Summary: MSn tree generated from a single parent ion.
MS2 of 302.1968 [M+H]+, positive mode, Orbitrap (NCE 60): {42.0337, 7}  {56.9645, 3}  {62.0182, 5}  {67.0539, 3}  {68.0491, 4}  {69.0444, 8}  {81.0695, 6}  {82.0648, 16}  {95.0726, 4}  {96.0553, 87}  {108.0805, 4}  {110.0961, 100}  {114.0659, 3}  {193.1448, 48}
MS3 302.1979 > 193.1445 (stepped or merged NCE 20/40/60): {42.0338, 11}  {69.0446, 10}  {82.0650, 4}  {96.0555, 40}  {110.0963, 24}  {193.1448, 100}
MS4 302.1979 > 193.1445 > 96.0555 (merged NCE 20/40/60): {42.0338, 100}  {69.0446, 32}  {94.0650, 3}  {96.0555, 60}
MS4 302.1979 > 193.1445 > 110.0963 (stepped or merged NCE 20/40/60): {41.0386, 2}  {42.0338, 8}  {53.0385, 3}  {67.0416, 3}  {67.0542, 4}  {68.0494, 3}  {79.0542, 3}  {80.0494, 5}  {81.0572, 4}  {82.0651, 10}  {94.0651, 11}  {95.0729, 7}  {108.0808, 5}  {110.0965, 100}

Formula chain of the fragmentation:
C16H24N5O+ -(C6H7NO)-> C10H17N4+ -(C6H11N)-> C4H6N3+
C16H24N5O+ -(C6H7NO)-> C10H17N4+ -(C3H5N3)-> C7H12N+
Question: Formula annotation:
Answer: C16H23N5O
Question: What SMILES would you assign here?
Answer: Cc1cccnc1OCC1CCN(Cc2nncn2C)CC1
